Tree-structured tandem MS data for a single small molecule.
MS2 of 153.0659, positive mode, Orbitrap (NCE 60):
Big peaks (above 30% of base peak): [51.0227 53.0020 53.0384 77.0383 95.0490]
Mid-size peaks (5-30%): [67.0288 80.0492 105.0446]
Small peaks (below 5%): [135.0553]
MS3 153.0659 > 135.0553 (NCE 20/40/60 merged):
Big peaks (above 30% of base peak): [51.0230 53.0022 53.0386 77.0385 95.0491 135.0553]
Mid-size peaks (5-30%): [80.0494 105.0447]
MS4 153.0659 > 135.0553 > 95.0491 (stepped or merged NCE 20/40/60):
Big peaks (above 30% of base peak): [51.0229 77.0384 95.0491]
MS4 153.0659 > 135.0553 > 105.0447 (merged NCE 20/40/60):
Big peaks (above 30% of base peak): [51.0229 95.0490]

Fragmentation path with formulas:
C7H9N2O2+ -(H2O)-> C7H7N2O+ -(CN2)-> C6H7O+
C7H9N2O2+ -(H2O)-> C7H7N2O+ -(CH2O)-> C6H5N2+
Ion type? [M+H]+
What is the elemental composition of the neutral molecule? C7H8N2O2
2D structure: C1CC1c1cc(C(=O)O)n[nH]1
